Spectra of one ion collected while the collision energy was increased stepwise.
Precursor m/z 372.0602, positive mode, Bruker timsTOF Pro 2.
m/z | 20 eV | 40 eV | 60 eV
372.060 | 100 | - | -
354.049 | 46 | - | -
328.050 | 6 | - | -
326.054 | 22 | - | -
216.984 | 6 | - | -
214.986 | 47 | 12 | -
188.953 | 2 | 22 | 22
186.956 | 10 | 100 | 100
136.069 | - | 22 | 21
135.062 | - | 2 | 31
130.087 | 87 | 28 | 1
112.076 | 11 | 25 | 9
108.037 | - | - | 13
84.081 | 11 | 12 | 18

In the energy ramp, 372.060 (C16H20BrFNO3+) starts as the base peak and 186.956 (C7H5BrF+) ends as it.
1. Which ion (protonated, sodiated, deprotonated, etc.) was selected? [M+H]+
2. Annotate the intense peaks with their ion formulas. 354.049 C16H18BrFNO2+, 326.054 C15H18BrFNO+, 214.986 C9H9BrF+, 186.956 C7H5BrF+, 136.069 C9H9F+, 135.062 C9H8F+, 130.087 C6H12NO2+, 112.076 C6H10NO+
3. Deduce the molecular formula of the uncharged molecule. C16H19BrFNO3
4. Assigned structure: CC(Cc1ccc(F)c(Br)c1)C(=O)N1CCCC(C(=O)O)C1
